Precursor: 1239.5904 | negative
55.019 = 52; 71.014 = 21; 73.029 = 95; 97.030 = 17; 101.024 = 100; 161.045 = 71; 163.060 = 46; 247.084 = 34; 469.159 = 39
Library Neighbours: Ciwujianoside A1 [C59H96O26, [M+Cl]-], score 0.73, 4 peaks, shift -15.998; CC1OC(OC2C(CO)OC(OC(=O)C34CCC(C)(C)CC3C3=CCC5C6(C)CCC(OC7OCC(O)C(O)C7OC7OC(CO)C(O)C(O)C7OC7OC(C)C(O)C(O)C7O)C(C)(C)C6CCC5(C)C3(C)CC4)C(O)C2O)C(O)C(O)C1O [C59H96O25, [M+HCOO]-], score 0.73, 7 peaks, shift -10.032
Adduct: [M+Cl]-
Neutral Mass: 1204.6241
Formula: C59H96O25
Smiles: CC1OC(OC2C(CO)OC(OCC3OC(OC(=O)C45CCC(C)(C)CC4C4=CCC6C7(C)CCC(OC8OCC(O)C(O)C8OC8OC(C)C(O)C(O)C8O)C(C)(C)C7CCC6(C)C4(C)CC5)C(O)C(O)C3O)C(O)C2O)C(O)C(O)C1O
Name: Hederasaponin B
Reported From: Hedera helix, Eleutherococcus senticosus, Anemone flaccida, Pulsatilla cernua and others
Instrument: Orbitrap ID-X, MSn scans merged into one pseudo-MS2
Collision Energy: NCE 20/30/40/60 merged
